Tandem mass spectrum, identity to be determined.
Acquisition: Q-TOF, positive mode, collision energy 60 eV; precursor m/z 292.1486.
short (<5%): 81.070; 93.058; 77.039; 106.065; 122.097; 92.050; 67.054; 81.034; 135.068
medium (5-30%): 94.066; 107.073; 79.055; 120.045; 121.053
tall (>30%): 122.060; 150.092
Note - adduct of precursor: [M+H]+. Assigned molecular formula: C15H21N3OS. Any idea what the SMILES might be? CCc1nc(NC(=O)c2cc(C)n(CC)c2C)sc1C.
